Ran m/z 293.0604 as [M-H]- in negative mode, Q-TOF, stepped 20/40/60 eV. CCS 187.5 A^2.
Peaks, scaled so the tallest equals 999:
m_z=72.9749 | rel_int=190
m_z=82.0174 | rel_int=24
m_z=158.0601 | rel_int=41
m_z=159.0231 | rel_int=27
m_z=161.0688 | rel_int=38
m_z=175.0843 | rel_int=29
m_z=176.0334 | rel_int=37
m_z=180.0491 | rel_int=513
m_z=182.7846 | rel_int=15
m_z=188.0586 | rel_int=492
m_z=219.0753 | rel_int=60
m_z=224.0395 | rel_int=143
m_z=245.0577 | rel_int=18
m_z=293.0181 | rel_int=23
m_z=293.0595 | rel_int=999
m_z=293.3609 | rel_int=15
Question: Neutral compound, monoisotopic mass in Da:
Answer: 294.0674
Question: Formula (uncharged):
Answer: C13H14N2O4S
Question: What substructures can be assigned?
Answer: carboxylic acid; amide; lactam; thioether; benzene ring
Question: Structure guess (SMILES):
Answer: O=C(CN1CSCC1=O)NCc1cccc(C(=O)O)c1
Question: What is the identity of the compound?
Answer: 3-{[2-(4-oxo-1,3-thiazolidin-3-yl)acetamido]methyl}benzoic acid
